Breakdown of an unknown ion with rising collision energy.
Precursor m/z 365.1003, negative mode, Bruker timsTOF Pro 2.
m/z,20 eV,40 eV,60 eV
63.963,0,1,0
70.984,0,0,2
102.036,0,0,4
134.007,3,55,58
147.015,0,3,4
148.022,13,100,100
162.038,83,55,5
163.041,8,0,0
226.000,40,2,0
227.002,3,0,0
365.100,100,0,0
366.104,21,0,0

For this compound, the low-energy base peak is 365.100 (C17H21N2O3S2-) and the high-energy base peak is 148.022 (C8H6NS-).
adduct	[M-H]-
fragments	226.000 C9H8NO2S2-, 148.022 C8H6NS-, 134.007 C7H4NS-
formula	C17H22N2O3S2
smiles	CC1CCCCC1NC(=O)CS(=O)(=O)Cc1nc2ccccc2s1
